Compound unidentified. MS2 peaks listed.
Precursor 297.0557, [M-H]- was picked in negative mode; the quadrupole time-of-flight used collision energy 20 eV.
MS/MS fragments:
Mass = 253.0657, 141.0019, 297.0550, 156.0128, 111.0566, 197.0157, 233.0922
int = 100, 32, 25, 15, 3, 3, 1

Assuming [M-H]-, subtracting the adduct gives 297.0557 + 1.0073 = 298.0630 Da for the neutral.
Candidates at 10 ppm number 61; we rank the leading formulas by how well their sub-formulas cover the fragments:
C12H14N2O5S +2.1 ppm, 99%
C10H16F2N2O2S2 +2.9 ppm, 99%
C11H20FO2PS2 +1.1 ppm, 85%
C10H8F2N6O3 +1.3 ppm, 78%
C11H12FN4O3P -0.4 ppm, 77%
Equal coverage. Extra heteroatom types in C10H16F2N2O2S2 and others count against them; C12H14N2O5S stands (+2.1 ppm, RDBE 7).
Explained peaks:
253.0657 C11H13N2O3S-, loss of carbon dioxide (CO2)
156.0128 C6H6NO2S-, loss of C6H7NO3
141.0019 C6H5O2S-, loss of C6H8N2O3
111.0566 C5H7N2O-, loss of C7H6O4S
Portions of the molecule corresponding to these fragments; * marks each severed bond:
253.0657 *c1ccc(S(=O)(=O)NCC(=O)NC2CC2)cc1
156.0128 *NS(=O)(=O)c1ccc(*)cc1
141.0019 *c1ccc(S(*)(=O)=O)cc1
111.0566 *NCC(=O)NC1CC1
With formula C12H14N2O5S, the structure that explains the spectrum is O=C(CNS(=O)(=O)c1ccc(C(=O)O)cc1)NC1CC1.
